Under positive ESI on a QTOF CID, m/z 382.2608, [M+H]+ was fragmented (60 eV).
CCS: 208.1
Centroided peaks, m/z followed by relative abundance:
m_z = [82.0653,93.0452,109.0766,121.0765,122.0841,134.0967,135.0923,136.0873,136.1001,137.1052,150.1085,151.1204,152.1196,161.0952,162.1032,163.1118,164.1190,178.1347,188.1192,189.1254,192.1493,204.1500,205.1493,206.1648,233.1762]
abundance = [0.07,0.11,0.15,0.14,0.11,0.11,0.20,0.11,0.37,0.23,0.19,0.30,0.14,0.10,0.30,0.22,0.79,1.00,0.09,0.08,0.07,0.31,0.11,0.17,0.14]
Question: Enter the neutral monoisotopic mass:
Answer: 381.2529
Question: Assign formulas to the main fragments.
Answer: 178.1347 C10H16N3+, 164.1190 C9H14N3+, 136.1001 C8H12N2+
Question: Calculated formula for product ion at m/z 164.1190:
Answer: C9H14N3+
Question: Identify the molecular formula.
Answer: C22H31N5O
Question: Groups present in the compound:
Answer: amide; tertiary amine; benzene ring; piperazine; pyrimidine
Question: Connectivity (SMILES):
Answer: Cc1cc(N2CCN(CC(=O)Nc3cccc(C)c3C)CC2)nc(C(C)C)n1
